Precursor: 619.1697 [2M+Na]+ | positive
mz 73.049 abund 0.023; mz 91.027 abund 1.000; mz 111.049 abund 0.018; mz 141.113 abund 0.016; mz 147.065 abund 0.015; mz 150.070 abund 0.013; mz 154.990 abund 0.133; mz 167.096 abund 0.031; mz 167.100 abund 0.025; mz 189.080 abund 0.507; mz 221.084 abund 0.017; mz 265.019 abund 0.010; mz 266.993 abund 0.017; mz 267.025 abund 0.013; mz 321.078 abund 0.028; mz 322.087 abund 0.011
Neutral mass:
298.0900
Which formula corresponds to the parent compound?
C12H15FN4O2S
Label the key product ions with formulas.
91.027 C3H4N2Na+
SMILES:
c1[nH]cnc1S(=O)(=O)Nc1c(F)cccc1NCCC
Name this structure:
N-[2-fluoro-6-(propylamino)phenyl]-1H-imidazole-4-sulfonamide
Instrument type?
Bruker timsTOF Pro 2
Which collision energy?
60 eV
Collision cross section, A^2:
228.6
